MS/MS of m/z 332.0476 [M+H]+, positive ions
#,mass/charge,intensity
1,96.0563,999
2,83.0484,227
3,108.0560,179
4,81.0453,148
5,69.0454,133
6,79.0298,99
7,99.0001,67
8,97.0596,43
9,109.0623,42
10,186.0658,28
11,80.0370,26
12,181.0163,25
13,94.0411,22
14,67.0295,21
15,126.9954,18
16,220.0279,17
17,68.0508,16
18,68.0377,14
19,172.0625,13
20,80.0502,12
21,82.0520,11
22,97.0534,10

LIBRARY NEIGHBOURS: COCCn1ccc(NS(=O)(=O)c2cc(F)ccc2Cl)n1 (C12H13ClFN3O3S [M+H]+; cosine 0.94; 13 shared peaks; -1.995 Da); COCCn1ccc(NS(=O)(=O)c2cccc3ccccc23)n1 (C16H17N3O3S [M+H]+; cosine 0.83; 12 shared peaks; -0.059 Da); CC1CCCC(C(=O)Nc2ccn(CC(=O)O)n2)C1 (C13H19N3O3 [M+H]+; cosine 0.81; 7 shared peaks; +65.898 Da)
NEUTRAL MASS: 331.0394
CANDIDATE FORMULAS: C12H14ClN3O4S (+2.9 ppm), C7H12ClF2N7O2S (-8.0 ppm), C9H14FNO9S (+9.0 ppm), C23H6FNO (-9.1 ppm), C10H13F4N3OS2 (-9.9 ppm); 94 CHNOPSFCl formulas within 10 ppm
FORMULA: C12H14ClN3O4S
SMILES: N(c1ccn(CCOC)n1)S(=O)(=O)c1ccc(Cl)c(O)c1
INSTRUMENT: Bruker timsTOF Pro 2
COLLISION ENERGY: 60 eV
